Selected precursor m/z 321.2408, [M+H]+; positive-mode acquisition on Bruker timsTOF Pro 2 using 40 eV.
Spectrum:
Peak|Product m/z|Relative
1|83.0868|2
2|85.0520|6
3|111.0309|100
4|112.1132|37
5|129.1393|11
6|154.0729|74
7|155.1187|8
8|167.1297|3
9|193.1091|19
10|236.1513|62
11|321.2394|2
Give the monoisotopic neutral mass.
320.2325
Elemental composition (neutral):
C16H28N6O
IHD?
6
Structure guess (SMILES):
O=C(NCCN1CCCCC1)Nc1ncn(C2CCCCC2)n1
